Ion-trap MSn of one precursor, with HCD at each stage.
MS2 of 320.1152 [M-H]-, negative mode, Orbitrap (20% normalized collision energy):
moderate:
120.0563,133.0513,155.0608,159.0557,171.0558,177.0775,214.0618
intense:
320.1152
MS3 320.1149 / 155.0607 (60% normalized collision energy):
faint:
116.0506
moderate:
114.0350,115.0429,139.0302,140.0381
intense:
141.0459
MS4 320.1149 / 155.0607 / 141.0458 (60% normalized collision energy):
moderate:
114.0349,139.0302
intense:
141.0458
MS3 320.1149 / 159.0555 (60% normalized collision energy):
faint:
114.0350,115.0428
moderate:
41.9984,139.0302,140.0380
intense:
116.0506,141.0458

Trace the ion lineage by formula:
C17H14N5O2-, minus C7H7N3O2 gives C10H7N2-, minus CH2 gives C9H5N2-
C17H14N5O2-, minus C8H7N3O gives C9H7N2O-
1. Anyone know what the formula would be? C17H15N5O2
2. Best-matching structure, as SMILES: Cn1cccc1-c1noc(CNC(=O)c2ccc3[nH]ccc3c2)n1
